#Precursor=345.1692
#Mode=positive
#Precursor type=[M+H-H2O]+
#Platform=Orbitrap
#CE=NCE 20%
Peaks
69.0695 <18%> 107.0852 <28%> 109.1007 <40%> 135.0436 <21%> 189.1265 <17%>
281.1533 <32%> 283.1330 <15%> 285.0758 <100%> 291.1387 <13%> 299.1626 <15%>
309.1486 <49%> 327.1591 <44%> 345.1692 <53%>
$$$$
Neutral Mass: 362.1729
Precursor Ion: C20H25O5+
Fragments: 327.1591 C20H23O4+; 309.1486 C20H21O3+; 281.1533 C19H21O2+; 189.1265 C13H17O+; 135.0436 C8H7O2+; 109.1007 C8H13+; 107.0852 C8H11+; 69.0695 C5H9+
Formula: C20H26O6
Rdbe: 8
Class: Prenol lipids
Name: Enmein, 13-deoxy-19-hydroxy-, (19R)-
Smiles: C=C1C(=O)C23C(=O)OC4CCC(C)(C)C5C(O)OCC45C2CCC1C3O
